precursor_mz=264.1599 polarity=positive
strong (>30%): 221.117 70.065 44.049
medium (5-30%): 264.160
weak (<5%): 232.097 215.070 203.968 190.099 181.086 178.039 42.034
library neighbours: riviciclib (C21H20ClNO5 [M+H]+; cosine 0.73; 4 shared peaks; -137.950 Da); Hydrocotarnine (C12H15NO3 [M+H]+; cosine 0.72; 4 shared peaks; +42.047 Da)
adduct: [M+H-H2O]+
neutral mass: 281.1627
candidate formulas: C8H23N7O2S (-0.7 ppm), C15H23NO4 (+1.7 ppm), C12H24FNO5 (-2.4 ppm), C10H24ClN5O2 (+4.7 ppm); 6 CHNOPSFCl formulas within 5 ppm
formula: C15H23NO4
groups: alcohol; methoxy; tertiary amine; benzene ring; piperidine
name: 1-methyl-4-(2,4,6-trimethoxyphenyl)piperidin-3-ol
smiles: COc1cc(OC)c(C2CCN(C)CC2O)c(OC)c1
instrument: Orbitrap ID-X
collision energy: 20% (normalized)
